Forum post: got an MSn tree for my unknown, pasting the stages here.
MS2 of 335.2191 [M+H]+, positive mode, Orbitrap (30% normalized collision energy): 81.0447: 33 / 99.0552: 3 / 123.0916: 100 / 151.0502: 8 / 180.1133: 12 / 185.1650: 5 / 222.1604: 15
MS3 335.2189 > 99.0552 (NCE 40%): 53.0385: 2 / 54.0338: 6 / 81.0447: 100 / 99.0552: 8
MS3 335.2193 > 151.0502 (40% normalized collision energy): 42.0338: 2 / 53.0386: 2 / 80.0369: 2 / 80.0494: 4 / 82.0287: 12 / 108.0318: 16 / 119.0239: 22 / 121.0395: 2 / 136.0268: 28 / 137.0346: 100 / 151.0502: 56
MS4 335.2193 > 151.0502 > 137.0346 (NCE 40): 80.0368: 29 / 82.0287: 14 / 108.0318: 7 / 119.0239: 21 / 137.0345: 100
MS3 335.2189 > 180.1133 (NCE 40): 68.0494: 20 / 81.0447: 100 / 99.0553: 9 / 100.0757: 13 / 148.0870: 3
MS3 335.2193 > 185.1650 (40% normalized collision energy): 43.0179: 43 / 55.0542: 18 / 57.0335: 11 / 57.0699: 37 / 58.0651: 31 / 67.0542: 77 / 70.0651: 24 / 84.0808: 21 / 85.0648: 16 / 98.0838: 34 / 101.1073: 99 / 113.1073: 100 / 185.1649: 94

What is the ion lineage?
C16H27N6O2+ -(C9H20N4)-> C7H7N2O2+ -(CH2)-> C6H5N2O2+
C16H27N6O2+ -(C7H13N3O)-> C9H14N3O+
Question: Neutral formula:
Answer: C16H26N6O2
Question: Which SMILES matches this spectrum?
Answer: CCn1c(C2CC(OC)CN2Cc2ccnn2C(C)C)n[nH]c1=O
